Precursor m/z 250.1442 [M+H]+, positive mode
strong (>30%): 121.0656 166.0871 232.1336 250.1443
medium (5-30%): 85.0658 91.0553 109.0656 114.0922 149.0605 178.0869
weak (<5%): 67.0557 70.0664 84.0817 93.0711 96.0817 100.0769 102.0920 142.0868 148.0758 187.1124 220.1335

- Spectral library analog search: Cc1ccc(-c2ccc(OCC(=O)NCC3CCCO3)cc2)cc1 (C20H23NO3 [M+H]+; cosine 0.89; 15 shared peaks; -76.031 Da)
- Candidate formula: C14H19NO3
- Structural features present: amide; benzene ring
- Give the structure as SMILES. Cc1cccc(OCC(=O)NCC2CCCO2)c1
- Exam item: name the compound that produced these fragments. 2-(3-methylphenoxy)-N-[(oxolan-2-yl)methyl]acetamide
- Instrument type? Bruker timsTOF Pro 2
- Which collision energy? 20 eV
- CCS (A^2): 162.2
